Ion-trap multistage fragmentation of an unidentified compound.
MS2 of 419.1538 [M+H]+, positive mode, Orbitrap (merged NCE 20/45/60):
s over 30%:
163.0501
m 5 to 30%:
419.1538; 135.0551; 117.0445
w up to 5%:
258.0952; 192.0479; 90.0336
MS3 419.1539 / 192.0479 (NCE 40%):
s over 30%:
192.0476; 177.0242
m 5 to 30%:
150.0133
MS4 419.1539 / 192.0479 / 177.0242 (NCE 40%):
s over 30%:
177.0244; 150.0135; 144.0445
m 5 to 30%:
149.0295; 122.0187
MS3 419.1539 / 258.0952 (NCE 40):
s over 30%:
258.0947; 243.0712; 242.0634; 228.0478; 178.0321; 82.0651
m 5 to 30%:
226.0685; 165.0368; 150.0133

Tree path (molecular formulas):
C23H23N4O2S+, minus C13H13N3O gives C10H10NOS+, minus CH3 gives C9H7NOS+
C23H23N4O2S+, minus C8H7N3O gives C15H16NOS+
- Which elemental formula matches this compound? C23H22N4O2S
- Identify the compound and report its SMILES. COc1ccccc1-c1csc(C2CCN(C(=O)c3cn4ccccc4n3)CC2)n1
